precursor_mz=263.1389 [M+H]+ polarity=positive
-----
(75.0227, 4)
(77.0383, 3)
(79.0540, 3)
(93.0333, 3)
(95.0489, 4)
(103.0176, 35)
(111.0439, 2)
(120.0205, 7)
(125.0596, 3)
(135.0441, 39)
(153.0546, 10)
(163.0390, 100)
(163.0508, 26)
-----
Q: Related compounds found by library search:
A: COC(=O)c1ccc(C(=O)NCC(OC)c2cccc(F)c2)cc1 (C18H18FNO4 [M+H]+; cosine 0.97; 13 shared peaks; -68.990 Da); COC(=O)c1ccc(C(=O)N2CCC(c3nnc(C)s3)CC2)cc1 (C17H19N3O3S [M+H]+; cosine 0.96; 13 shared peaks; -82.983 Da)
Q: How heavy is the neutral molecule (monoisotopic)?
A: 262.1317
Q: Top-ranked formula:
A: C14H18N2O3
Q: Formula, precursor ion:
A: C14H19N2O3+
Q: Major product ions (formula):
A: 163.0390 C9H7O3+, 135.0441 C8H7O2+, 120.0205 C7H4O2+, 103.0176 C7H3O+, 95.0489 C6H7O+
Q: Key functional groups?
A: ester; amide; methoxy; primary amine; benzene ring; piperidine
Q: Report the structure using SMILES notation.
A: COC(=O)c1ccc(C(=O)N2CCC(N)CC2)cc1
Q: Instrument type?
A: Orbitrap ID-X
Q: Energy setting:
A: NCE 60%
